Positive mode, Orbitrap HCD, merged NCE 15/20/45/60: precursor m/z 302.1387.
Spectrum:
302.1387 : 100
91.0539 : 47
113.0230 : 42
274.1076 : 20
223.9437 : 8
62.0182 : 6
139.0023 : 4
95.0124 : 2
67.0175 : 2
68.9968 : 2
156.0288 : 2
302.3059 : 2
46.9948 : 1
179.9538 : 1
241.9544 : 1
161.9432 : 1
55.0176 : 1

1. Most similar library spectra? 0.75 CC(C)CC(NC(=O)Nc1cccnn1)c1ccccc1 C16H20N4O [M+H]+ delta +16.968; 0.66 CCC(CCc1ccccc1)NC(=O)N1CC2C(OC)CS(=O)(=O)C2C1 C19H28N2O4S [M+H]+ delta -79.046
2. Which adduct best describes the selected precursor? [M+H]+
3. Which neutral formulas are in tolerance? C17H19NO4 (+0.1 ppm), C8H21FN5O4P (-0.3 ppm), C10H25ClN3O3P (-2.6 ppm), C12H22F3NO2S (-3.0 ppm), C18H15N5 (-4.4 ppm); 16 CHNOPSFCl formulas within 5 ppm
4. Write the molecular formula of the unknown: C17H19NO4
5. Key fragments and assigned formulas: 274.1076 C15H16NO4+, 113.0230 C5H5O3+, 91.0539 C7H7+
6. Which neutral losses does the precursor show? C2H4 (ethylene) to 274.1076
7. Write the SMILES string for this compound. CCOc1coc(C(=O)NCCCc2ccccc2)cc1=O
